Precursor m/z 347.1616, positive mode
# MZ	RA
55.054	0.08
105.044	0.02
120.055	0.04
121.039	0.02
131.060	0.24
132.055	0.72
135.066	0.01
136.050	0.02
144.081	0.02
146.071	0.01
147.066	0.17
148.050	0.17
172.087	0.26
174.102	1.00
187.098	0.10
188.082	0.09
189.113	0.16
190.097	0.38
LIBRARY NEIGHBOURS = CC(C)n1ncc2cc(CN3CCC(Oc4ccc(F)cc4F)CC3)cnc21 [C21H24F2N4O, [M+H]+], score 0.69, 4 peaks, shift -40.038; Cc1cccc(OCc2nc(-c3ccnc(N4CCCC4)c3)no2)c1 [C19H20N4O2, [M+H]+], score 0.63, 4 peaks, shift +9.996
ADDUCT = [M+H]+
FORMULA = C19H18N6O
SMILES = c1cnc2[nH]cc(Cc3nc(-c4ccnc(N5CCCC5)c4)no3)c2c1
INSTRUMENT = Orbitrap ID-X
COLLISION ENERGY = NCE 60
